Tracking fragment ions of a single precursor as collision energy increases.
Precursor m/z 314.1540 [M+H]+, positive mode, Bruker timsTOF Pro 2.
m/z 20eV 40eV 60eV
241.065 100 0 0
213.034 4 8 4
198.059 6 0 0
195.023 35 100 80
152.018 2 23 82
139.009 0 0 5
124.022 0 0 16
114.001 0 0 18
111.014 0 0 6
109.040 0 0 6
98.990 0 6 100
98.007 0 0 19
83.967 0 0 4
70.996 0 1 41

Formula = C14H23N3O3S
Smiles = CCOC(=O)c1nc(CCNC(=O)N(C)C(C)C)sc1C
